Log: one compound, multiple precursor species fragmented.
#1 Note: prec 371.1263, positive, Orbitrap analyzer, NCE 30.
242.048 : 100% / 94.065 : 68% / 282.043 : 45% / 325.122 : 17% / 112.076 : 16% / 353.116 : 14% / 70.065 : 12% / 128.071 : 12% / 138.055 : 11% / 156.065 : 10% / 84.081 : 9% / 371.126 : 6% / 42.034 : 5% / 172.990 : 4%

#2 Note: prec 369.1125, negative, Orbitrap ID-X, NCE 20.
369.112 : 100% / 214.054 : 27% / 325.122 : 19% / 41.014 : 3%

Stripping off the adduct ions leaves 370.1190 from 371.1263 as [M+H]+; 370.1198 from 369.1125 as [M-H]-.
Which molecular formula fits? C16H22N2O6S
Determine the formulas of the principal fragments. from the [M+H]+ precursor, 325.122 C15H21N2O4S+; 282.043 C12H12NO5S+; 242.048 C10H12NO4S+; 112.076 C6H10NO+; 94.065 C6H8N+
Resolved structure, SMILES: c1(S(=O)(=O)N2CCCC2)cc(C(=O)N2CCCC(C(=O)O)C2)oc1C
